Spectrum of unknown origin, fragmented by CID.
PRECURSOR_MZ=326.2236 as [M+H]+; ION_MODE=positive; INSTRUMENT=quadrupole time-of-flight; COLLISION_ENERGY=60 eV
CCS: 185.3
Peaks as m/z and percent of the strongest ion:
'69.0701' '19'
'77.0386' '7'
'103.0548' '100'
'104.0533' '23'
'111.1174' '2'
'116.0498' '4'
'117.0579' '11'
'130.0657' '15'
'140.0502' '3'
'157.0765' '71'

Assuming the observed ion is [M+H]+, M is 326.2236 - 1.0073 = 325.2163 Da.
Got 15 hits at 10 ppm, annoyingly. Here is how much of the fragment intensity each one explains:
C20H27N3O +2.8 ppm, 91%
C13H24FN9 +7.5 ppm, 62%
C17H31N3OS -7.6 ppm, 63%
Looks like C20H27N3O is the answer: fragments fit, +2.8 ppm, RDBE 9.
Subformula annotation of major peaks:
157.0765 C10H9N2+, loss of C10H19NO
140.0502 C10H6N+, loss of C10H22N2O
103.0548 C8H7+, loss of C12H21N3O
77.0386 C6H5+, loss of C14H23N3O; phenyl
69.0701 C5H9+, loss of C15H19N3O
Product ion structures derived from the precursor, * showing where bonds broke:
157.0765 *Cc1nc(-c2ccccc2)c[nH]1
77.0386 *c1ccccc1
69.0701 *C1CCCC1
Output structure CN(Cc1nc(-c2ccccc2)c[nH]1)C(=O)C(C)(C)C1CCCC1, formula C20H27N3O.
